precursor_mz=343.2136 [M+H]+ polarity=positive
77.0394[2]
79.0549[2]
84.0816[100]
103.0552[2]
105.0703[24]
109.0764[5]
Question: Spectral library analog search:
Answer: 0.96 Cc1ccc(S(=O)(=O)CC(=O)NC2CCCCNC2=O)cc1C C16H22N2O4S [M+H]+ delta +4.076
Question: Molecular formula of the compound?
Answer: C19H26N4O2
Question: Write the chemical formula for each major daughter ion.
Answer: 109.0764 C6H9N2+; 105.0703 C8H9+; 84.0816 C5H10N+
Question: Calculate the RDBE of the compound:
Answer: 9
Question: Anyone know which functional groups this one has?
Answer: amide, tertiary amine, benzene ring, piperidine
Question: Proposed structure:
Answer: Cc1ccccc1CC(=O)N1CCCCC1c1nnc(CN(C)C)o1
Question: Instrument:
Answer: Bruker timsTOF Pro 2
Question: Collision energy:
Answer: 60 eV
Question: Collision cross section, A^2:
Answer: 175.4
